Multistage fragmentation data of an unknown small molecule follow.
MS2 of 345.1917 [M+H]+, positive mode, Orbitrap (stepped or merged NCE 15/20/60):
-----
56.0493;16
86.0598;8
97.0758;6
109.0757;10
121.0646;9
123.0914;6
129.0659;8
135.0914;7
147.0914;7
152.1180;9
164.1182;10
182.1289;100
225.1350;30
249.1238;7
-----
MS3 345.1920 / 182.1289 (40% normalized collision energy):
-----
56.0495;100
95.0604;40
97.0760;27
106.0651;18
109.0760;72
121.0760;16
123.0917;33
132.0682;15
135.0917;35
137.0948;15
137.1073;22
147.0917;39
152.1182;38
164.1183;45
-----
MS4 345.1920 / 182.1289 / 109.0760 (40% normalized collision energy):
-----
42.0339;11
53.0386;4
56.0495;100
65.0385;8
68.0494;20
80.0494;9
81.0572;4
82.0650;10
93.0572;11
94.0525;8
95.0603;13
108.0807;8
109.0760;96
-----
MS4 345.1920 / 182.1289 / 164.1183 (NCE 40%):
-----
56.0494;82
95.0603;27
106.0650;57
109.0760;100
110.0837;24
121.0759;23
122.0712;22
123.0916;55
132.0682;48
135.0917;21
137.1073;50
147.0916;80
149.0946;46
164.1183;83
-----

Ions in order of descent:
C18H25N4O3+, minus C9H9NO2 gives C9H16N3O+, minus C3H7NO gives C6H9N2+
C18H25N4O3+, minus C9H9NO2 gives C9H16N3O+, minus H2O gives C9H14N3+
- State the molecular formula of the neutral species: C18H24N4O3
- What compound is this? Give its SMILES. Cc1c(C2OCCC2NC(=O)NC(C)c2cccc(O)c2)cnn1C
